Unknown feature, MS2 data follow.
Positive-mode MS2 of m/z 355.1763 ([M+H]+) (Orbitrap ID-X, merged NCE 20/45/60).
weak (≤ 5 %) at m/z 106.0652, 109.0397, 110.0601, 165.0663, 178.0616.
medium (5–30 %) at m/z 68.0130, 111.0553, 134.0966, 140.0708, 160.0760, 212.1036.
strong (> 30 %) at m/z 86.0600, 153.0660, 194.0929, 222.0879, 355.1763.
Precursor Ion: C19H23N4O3+
Fragments: 222.0879 C10H12N3O3+; 194.0929 C9H12N3O2+; 86.0600 C4H8NO+
Formula: C19H22N4O3
Smiles: C(C(=O)N1c2ccccc2CC1C)c1nc(=O)cc(N2CCOCC2)[nH]1
